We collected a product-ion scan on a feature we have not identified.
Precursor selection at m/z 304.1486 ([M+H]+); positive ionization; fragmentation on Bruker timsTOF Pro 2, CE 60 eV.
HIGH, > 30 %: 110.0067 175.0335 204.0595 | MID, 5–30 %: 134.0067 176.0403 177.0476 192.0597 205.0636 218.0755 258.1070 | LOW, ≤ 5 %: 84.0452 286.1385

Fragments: 286.1385 C16H20N3S+; 258.1070 C14H16N3S+; 218.0755 C11H12N3S+; 204.0595 C10H10N3S+; 192.0597 C9H10N3S+; 175.0335 C9H7N2S+
Formula: C16H21N3OS
Groups: alcohol, aniline nitrogen, piperidine, thiophene, pyrimidine
Smiles: CCC1(O)CCN(c2cc(C)nc(-c3cccs3)n2)CC1
